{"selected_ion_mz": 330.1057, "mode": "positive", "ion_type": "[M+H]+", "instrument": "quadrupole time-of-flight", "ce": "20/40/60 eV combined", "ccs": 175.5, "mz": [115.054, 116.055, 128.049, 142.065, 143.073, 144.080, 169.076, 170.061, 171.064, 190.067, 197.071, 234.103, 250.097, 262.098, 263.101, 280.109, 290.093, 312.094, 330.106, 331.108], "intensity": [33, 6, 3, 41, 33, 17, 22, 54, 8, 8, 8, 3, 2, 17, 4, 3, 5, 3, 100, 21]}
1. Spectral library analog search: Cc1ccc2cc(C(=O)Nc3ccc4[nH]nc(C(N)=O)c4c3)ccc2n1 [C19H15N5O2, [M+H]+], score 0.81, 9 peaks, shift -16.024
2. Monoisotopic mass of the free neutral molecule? 329.0976
3. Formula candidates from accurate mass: C10H13F2N9S (+0.5 ppm), C17H13F2N3O2 (+2.6 ppm), C8H16F5N3O5 (-7.9 ppm); 63 CHNOPSFCl formulas within 10 ppm
4. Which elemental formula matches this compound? C17H13F2N3O2
5. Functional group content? amide; benzene ring; pyridine
6. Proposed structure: Cc1ccc2cc(C(=O)Nc3ncccc3OC(F)F)ccc2n1
